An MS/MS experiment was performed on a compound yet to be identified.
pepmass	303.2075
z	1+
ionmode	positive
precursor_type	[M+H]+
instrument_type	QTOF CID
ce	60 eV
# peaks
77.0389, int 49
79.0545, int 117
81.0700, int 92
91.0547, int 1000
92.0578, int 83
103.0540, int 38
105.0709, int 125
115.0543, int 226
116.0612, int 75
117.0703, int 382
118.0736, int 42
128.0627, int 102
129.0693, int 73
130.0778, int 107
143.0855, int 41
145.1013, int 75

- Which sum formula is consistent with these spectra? C18H26N2O2
- Identify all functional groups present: alcohol; urea; benzene ring; pyrrolidine
- Candidate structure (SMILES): O=C(NC1CCC(O)CC1)N1CCC(Cc2ccccc2)C1
